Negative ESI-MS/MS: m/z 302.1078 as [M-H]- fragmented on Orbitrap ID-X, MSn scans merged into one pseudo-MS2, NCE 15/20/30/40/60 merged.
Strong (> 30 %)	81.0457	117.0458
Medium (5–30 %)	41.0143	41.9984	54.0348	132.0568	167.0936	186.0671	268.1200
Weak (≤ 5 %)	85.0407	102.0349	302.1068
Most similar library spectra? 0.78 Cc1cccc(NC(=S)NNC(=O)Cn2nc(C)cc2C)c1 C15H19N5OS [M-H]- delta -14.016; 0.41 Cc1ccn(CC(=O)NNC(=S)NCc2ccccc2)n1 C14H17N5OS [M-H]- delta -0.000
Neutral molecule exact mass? 303.1154
Candidate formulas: C14H17N5OS (-1.0 ppm), C15H23Cl2NO (-2.0 ppm), C9H17F4N5S (+3.3 ppm), C13H21NO5S (+3.4 ppm), C16H18ClN3O (+4.1 ppm); 18 CHNOPSFCl formulas within 5 ppm
Provide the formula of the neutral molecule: C14H17N5OS
Write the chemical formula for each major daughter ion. 167.0936 C7H11N4O-, 132.0568 C7H6N3-, 117.0458 C7H5N2-, 85.0407 C3H5N2O-, 81.0457 C4H5N2-, 54.0348 C3H4N-, 41.9984 CNO-, 41.0143 CHN2-
Informative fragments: 41.9984 = cyanate
Suggested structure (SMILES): Cc1cnn(CCC(=O)NNC(=S)Nc2ccccc2)c1
